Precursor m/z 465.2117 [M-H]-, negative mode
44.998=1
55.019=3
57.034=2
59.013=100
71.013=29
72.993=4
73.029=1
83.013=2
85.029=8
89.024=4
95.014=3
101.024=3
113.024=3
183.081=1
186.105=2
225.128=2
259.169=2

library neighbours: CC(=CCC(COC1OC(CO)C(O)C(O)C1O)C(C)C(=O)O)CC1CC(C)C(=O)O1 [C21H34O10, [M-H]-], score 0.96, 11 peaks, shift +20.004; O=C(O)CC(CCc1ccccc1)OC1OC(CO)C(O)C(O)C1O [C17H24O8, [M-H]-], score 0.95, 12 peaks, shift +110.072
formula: C24H34O9
class: Carbohydrates and carbohydrate conjugates
smiles: CC(C)=CCc1cc(OC2OC(CO)C(O)C(O)C2O)cc(CC=C(C)C)c1C(O)C(=O)O
instrument: Orbitrap ID-X
collision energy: NCE 60%
